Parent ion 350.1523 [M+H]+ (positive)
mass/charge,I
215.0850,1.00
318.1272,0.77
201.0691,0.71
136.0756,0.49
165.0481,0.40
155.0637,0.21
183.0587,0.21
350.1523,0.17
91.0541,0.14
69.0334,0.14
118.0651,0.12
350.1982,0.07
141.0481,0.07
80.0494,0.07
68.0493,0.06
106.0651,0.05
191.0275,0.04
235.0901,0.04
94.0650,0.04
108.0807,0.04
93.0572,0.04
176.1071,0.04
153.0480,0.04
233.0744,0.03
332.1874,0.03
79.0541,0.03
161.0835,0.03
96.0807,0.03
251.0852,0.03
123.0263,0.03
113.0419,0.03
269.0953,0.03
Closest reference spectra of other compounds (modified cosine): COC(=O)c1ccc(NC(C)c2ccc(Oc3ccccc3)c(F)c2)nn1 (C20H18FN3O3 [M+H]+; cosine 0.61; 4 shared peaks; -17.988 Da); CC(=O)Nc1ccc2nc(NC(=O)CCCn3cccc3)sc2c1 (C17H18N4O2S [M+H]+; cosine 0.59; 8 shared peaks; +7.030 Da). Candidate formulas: C10H20FN9O2S (+1.6 ppm), C17H23N3O3S (-2.8 ppm), C25H19NO (-4.7 ppm); 33 CHNOPSFCl formulas within 5 ppm. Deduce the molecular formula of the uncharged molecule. C17H23N3O3S. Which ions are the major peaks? 318.1272 C16H20N3O2S+; 215.0850 C9H15N2O2S+; 201.0691 C8H13N2O2S+; 165.0481 C8H9N2S+; 136.0756 C8H10NO+. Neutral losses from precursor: CH4O (methanol) to 318.1272. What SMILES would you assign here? COC(=O)c1nc(NC(=O)CCCn2cccc2)sc1CC(C)C. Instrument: Orbitrap ID-X. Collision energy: stepped or merged NCE 20/30/60.
